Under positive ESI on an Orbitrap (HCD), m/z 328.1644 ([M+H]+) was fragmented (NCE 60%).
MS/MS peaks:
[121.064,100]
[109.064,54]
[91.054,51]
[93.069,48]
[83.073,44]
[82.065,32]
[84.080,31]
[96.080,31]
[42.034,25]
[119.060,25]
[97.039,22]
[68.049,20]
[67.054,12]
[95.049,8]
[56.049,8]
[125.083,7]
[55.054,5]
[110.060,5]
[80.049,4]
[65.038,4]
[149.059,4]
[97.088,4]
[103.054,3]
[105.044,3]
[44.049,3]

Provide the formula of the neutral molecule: C18H21N3O3
Elucidated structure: Cc1cccc(OCC(=O)N2CCC(Oc3cnccn3)CC2)c1
